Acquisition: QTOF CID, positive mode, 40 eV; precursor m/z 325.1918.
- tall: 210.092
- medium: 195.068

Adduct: [M+H]+
Neutral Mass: 324.1838
Candidate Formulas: C14H30Cl2N4 (-0.7 ppm), C20H24N2O2 (+2.3 ppm), C13H21FN8O (+7.1 ppm), C13H29FN4S2 (+8.5 ppm); 27 CHNOPSFCl formulas within 10 ppm
Formula: C20H24N2O2
Fragments: 210.092 C14H12NO+; 195.068 C13H9NO+
Rdbe: 10
Smiles: CC(NC(=O)c1ccccc1N(C)c1ccccc1)C1CCCO1
